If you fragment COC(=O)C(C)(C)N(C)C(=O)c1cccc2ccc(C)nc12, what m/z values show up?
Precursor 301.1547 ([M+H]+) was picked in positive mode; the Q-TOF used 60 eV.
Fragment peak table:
HIGH (30-100%): 115.0547 / 142.0657. MID (5-30%): 116.0497 / 140.0503 / 141.0575 / 170.0606. LOW (0-5%): 89.0387.
Ion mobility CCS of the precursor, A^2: 165.6
